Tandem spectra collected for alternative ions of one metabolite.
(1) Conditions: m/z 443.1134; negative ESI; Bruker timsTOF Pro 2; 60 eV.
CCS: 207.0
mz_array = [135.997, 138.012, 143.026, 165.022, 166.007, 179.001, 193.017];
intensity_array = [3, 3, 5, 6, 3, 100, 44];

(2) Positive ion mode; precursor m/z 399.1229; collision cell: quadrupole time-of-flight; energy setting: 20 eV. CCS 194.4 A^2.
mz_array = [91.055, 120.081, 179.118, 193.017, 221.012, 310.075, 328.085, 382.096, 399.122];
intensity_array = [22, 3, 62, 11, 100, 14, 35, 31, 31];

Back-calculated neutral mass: 398.1152 from 443.1134 as [M+HCOO]-; 398.1156 from 399.1229 as [M+H]+.
{"formula": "C20H19ClN4O3", "fragments": "from the [M+HCOO]- precursor, 193.017 C9H6ClN2O-; 179.001 C8H4ClN2O-; 165.022 C8H6ClN2-; 143.026 C8H3N2O-", "smiles": "NC(=O)CCN(Cc1ccccc1)C(=O)Cn1cnc2cc(Cl)ccc2c1=O"}
